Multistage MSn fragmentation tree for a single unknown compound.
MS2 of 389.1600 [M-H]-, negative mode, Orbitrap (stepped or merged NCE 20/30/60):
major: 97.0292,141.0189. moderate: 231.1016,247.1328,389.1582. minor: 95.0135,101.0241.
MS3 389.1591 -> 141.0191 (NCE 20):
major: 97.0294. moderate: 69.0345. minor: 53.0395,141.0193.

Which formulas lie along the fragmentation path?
C21H25O7- -(C15H20O3)-> C6H5O4-
FORMULA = C21H26O7
CLASS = Organoheterocyclic compounds > Naphthofurans
NP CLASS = Terpenoids > Sesquiterpenoids > Drimane sesquiterpenoids
SMILES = CC1(C)CCCC2(C)C1C(OC(=O)C=CC=CC(=O)O)C=C1COC(=O)C12O
REPORTED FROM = Aspergillus ustus
